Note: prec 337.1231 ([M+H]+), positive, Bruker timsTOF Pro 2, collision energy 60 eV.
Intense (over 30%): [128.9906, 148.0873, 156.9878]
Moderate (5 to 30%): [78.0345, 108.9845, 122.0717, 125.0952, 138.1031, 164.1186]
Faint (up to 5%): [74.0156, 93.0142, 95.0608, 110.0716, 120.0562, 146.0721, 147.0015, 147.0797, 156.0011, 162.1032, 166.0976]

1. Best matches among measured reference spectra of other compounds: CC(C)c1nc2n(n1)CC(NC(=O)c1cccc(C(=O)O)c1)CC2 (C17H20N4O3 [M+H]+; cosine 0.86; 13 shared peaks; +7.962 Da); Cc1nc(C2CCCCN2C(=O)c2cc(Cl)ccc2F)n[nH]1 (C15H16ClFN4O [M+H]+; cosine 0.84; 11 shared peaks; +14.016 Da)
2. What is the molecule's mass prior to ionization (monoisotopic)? 336.1153
3. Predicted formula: C16H18ClFN4O
4. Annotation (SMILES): CC(C)c1nc2n(n1)CC(NC(=O)c1cc(F)cc(Cl)c1)CC2
